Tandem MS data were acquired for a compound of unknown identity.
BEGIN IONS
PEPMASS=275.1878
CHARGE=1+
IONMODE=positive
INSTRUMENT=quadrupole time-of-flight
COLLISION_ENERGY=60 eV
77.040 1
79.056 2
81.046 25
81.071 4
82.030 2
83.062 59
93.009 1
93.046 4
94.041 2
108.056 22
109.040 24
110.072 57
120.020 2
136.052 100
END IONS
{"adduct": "[M+H]+", "neutral_mass": "274.1794", "precursor_ion": "C15H23N4O+", "fragments": "136.052 C6H6N3O+, 110.072 C5H8N3+, 83.062 C4H7N2+", "formula": "C15H22N4O", "rdbe": "7", "groups": "urea; pyrimidine", "smiles": "Cc1ncc(NC(=O)NC2CCCC(C3CC3)C2)cn1"}
